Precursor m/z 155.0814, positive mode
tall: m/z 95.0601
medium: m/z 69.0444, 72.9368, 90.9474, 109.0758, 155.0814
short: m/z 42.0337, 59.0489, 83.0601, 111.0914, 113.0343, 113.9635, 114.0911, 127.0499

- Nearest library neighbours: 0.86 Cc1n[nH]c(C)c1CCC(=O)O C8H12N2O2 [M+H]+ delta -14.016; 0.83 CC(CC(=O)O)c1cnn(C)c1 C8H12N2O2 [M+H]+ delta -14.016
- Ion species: [M+H]+
- Write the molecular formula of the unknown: C7H10N2O2
- Proposed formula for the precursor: C7H11N2O2+
- Elucidated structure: Cn1cc(CCC(=O)O)cn1
- Instrument: Orbitrap ID-X
- Energy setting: 30% (normalized)
